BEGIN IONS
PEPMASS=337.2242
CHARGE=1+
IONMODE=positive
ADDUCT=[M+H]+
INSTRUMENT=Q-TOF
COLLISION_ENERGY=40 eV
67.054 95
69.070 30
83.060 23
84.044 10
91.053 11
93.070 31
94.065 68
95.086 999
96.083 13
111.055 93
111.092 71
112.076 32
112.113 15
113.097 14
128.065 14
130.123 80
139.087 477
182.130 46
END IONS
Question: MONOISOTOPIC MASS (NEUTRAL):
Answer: 336.2161
Question: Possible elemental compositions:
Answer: C10H28N10OS (+0.3 ppm), C17H28N4O3 (+2.3 ppm), C15H30F2N4S (+3.0 ppm); 18 CHNOPSFCl formulas within 10 ppm
Question: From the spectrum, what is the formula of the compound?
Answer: C17H28N4O3
Question: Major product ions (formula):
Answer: 182.130 C9H16N3O+, 139.087 C7H11N2O+, 130.123 C7H16NO+, 111.092 C6H11N2+, 111.055 C5H7N2O+, 95.086 C7H11+, 94.065 C6H8N+, 67.054 C5H7+
Question: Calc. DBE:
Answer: 6
Question: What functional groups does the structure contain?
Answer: alcohol; urea
Question: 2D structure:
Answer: C1(c2noc(C(C)NC(=O)NC3CCCCC3CO)n2)CCCC1
